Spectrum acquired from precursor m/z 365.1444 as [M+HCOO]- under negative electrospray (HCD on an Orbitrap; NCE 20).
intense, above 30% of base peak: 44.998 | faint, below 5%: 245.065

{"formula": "C13H19F3N4O2", "smiles": "CC(C)(C)OC(=O)NCc1nnc2n1CC(C(F)(F)F)CC2"}
